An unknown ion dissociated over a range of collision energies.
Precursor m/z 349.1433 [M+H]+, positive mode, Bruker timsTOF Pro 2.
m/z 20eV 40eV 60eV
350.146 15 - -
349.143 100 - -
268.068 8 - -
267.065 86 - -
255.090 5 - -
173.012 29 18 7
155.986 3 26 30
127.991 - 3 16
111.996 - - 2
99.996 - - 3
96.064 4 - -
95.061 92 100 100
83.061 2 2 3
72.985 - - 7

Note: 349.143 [C17H22ClN4O2+] is the top peak at low CE, replaced by 95.061 [C5H7N2+] once the energy is high.
fragments: 267.065 C11H12ClN4O2+, 173.012 C6H6ClN2O2+, 155.986 C6H3ClNO2+, 127.991 C5H3ClNO+, 95.061 C5H7N2+
formula: C17H21ClN4O2
smiles: Cc1[nH]cnc1CNC(=O)c1cnc(OC2CCCCC2)c(Cl)c1
